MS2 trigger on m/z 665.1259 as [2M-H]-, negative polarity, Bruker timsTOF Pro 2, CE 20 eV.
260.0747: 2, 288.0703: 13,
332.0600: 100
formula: C16H15NO5S
smiles: CC1Oc2ccccc2OC1C(=O)NCc1ccc(C(=O)O)s1
name: 5-{[(3-methyl-2,3-dihydro-1,4-benzodioxin-2-yl)formamido]methyl}thiophene-2-carboxylic acid
